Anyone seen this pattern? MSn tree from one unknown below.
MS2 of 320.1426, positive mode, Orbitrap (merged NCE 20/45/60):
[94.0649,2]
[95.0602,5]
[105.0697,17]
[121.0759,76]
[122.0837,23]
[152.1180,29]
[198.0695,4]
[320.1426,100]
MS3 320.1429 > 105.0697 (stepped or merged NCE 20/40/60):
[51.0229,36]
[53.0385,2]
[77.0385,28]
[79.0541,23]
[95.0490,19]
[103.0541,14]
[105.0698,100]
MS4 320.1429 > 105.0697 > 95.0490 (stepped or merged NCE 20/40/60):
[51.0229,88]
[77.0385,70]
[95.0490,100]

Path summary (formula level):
C16H22N3O2S+ -(C8H13N3O2S)-> C8H9+
Determine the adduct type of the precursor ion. [M+H]+
Deduce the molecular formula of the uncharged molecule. C16H21N3O2S
Please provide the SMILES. C1C(Cn2cc(C)cn2)CN1S(=O)(=O)CCc1ccccc1
